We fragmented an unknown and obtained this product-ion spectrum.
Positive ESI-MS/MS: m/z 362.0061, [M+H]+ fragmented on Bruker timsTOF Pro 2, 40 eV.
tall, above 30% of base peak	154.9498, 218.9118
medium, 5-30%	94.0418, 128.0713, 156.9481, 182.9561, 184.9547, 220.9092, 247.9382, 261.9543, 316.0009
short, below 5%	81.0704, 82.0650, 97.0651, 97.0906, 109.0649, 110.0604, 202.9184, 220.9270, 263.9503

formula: C13H16BrNO4S
smiles: CC1CCC(C(=O)O)CN1S(=O)(=O)c1ccccc1Br
